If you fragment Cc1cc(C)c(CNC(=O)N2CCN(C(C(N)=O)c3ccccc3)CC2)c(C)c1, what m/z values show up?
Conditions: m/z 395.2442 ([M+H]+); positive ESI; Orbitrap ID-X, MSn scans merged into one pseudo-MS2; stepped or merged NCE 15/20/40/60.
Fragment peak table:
```text
220.1444 : 434 C12H18N3O+
175.1230 : 1000 C11H15N2+
134.0600 : 73 C8H8NO+
133.1011 : 300 C10H13+
117.0698 : 41 C9H9+
115.0542 : 55 C9H7+
106.0650 : 329 C7H8N+
105.0698 : 191 C8H9+
95.0491 : 62
91.0541 : 181 C7H7+
87.0916 : 89 C4H11N2+
85.0759 : 48 C4H9N2+
79.0542 : 299 C6H7+
77.0385 : 64 C6H5+
65.0385 : 73
51.0229 : 45 C4H3+
```
